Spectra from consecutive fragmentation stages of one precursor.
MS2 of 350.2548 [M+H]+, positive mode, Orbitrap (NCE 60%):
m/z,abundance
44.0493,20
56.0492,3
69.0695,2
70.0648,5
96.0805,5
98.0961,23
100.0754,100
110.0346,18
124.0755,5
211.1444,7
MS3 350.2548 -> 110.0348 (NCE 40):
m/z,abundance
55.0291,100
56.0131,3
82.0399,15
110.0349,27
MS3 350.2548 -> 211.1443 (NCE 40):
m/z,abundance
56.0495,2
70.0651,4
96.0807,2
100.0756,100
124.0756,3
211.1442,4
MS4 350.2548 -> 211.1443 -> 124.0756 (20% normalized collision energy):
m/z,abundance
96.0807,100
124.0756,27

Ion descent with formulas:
C18H32N5O2+ -(C14H28N2O)-> C4H4N3O+
C18H32N5O2+ -(C7H13N3)-> C11H19N2O2+ -(C4H9NO)-> C7H10NO+
1. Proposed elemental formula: C18H31N5O2
2. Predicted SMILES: CC(C)(C)n1cc(NC(=O)N2CCCC(CN3CCOCC3)C2)cn1
